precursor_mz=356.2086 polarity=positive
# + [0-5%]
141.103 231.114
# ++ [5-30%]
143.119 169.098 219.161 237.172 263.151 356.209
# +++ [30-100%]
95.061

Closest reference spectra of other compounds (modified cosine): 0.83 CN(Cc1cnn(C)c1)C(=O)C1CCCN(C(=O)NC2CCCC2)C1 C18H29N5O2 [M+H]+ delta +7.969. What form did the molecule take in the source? [M+H]+. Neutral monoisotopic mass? 355.2008. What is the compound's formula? C19H25N5O2. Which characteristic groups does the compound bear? amide, urea, benzene ring, piperidine, pyrazole. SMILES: C(=O)(Nc1ccccc1)N1CCCC(C(=O)N(C)Cc2cnn(C)c2)C1. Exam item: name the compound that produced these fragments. N3-methyl-N3-[(1-methyl-1H-pyrazol-4-yl)methyl]-N1-phenylpiperidine-1,3-dicarboxamide. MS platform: Bruker timsTOF Pro 2. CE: 20 eV. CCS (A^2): 189.0.
